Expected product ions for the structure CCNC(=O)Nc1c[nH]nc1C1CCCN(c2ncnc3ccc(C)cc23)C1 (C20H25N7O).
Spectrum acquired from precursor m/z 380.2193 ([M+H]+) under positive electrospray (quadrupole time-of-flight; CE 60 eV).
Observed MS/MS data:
large (> 30 %):
122.036 / 143.061 / 145.077 / 160.088 / 172.088 / 184.088 / 186.103 / 335.162
medium (5–30 %):
133.076 / 157.064 / 158.080 / 159.080 / 176.082 / 185.094 / 212.119 / 279.161
CCS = 188.4
